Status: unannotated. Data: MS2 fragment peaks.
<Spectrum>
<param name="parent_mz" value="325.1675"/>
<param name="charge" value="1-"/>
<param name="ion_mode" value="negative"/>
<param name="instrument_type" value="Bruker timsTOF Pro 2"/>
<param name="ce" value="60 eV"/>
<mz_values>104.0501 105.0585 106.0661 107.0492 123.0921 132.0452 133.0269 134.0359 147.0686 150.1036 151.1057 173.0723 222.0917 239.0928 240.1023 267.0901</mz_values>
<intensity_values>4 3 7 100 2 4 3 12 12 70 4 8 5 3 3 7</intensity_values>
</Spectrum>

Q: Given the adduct [M-H]-, what is the neutral mass? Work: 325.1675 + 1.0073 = 326.1748 Da.
Mass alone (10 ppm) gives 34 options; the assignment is C18H22N4O2, error +1.5 ppm, RDBE 10.
So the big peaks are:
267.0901 C14H11N4O2-, loss of C4H10
239.0928 C13H11N4O-, loss of C5H10O
173.0723 C10H9N2O-, loss of C8H12N2O
150.1036 C8H12N3-, loss of C10H9NO2
134.0359 C6H4N3O-, loss of C12H17NO
132.0452 C8H6NO-, loss of C10H15N3O
106.0661 C7H8N-, loss of C11H13N3O2
105.0585 C7H7N-, loss of C11H14N3O2
104.0501 C7H6N-, loss of C11H15N3O2
All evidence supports C18H22N4O2 with the connectivity CC(=O)Nc1cc(C(=O)Nc2cnc(CC(C)C)nc2)ccc1C.
Exact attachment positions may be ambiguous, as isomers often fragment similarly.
